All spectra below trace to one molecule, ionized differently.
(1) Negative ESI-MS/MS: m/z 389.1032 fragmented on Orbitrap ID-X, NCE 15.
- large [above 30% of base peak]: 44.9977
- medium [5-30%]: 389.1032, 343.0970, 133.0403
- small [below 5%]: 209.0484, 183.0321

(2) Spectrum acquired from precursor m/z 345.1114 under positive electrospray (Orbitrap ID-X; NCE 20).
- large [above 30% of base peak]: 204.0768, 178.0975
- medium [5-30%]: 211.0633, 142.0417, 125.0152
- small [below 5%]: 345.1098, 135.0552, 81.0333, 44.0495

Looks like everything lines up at 344.1050 from 389.1032 as [M+HCOO]-; 344.1041 from 345.1114 as [M+H]+ neutral.
FORMULA: C17H17ClN4O2
FRAGMENTS: from the [M+H]+ precursor, 211.0633 C10H12ClN2O+, 204.0768 C10H10N3O2+, 178.0975 C9H12N3O+, 142.0417 C7H9ClN+, 125.0152 C7H6Cl+
SMILES: O=C(NCCn1cc(-c2ccoc2)cn1)NCc1ccc(Cl)cc1
